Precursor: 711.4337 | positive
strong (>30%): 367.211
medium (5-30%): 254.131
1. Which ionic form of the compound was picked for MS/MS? [2M+Na]+
2. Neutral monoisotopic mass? 344.2212
3. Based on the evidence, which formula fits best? C19H28N4O2
4. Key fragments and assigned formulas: 367.211 C19H28N4NaO2+, 254.131 C15H16N3O+
5. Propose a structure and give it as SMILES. CCN1CCOCC1C(=O)NCCc1nc2ccccc2n1C(C)C
6. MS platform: Bruker timsTOF Pro 2
7. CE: 60 eV
8. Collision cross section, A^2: 259.5
